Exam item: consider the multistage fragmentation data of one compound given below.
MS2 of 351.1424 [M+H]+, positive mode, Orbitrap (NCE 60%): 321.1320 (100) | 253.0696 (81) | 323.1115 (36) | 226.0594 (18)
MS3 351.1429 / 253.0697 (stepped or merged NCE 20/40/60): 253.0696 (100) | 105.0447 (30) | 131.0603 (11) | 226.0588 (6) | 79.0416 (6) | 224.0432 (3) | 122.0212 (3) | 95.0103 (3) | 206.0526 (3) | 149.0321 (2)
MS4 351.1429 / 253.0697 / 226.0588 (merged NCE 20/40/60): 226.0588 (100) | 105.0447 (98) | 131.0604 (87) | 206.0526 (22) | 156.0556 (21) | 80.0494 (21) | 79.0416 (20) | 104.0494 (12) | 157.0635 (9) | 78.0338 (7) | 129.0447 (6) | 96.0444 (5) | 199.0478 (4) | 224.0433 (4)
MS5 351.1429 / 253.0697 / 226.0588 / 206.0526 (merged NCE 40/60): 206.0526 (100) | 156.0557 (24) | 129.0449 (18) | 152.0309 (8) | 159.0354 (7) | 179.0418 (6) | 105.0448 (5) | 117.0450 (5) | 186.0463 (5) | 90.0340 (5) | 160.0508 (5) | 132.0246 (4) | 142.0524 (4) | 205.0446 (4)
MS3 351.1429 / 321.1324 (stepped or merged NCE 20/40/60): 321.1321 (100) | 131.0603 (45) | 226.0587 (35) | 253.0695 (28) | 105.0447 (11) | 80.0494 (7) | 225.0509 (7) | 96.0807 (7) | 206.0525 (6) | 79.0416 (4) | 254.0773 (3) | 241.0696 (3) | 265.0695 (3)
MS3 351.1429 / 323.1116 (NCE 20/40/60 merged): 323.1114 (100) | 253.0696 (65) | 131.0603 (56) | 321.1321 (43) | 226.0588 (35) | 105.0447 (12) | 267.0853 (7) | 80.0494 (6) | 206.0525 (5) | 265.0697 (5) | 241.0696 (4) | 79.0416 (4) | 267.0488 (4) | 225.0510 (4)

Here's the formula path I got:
C17H18F3N4O+, minus C6H10O gives C11H8F3N4+, minus CHN gives C10H7F3N3+, minus FH gives C10H6F2N3+
C17H18F3N4O+, minus CH2O gives C16H16F3N4+
C17H18F3N4O+, minus C2H4 gives C15H14F3N4O+
1. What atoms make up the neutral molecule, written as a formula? C17H17F3N4O
2. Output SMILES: FC(F)(F)c1cc(N2CCC3(CCO3)CC2)nc(-c2ccncc2)n1
